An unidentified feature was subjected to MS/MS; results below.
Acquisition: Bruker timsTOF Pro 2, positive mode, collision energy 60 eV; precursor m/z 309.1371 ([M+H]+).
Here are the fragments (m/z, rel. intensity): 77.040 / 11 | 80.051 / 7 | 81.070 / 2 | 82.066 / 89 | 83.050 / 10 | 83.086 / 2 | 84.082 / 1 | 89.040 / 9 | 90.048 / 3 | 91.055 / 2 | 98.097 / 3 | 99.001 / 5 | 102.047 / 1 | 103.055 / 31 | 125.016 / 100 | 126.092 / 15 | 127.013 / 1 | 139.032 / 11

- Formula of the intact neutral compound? C16H21ClN2O2
- Assigned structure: C(C(N)=O)C1CCN(C(=O)CCc2ccc(Cl)cc2)CC1
- Structure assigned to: 2-{1-[3-(4-chlorophenyl)propanoyl]piperidin-4-yl}acetamide
